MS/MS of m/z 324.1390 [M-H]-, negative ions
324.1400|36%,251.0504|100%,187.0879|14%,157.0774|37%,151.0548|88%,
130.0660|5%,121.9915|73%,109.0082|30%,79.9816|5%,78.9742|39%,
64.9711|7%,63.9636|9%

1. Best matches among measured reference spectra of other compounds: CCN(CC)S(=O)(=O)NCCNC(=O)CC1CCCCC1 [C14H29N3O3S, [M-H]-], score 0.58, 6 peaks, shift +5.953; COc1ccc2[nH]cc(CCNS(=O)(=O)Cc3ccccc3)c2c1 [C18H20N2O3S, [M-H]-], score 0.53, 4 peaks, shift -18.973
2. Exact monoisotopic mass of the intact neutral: 325.1460
3. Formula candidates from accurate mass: C15H23N3O3S (+0.8 ppm), C23H19NO (-1.2 ppm), C11H22F2N5O2P (-5.0 ppm), C13H20FN7S (-6.8 ppm), C14H26Cl2FN3 (-7.7 ppm); 36 CHNOPSFCl formulas within 10 ppm
4. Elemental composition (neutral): C15H23N3O3S
5. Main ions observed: 251.0504 C11H11N2O3S-; 157.0774 C10H9N2-; 151.0548 C4H11N2O2S-; 121.9915 C2H4NO3S-; 78.9742 HNO2S-
6. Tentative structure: CC(C)N(C)S(=O)(=O)NC(CO)Cc1c[nH]c2ccccc12
7. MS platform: Bruker timsTOF Pro 2
8. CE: 20/40/60 eV combined
9. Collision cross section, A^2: 178.1
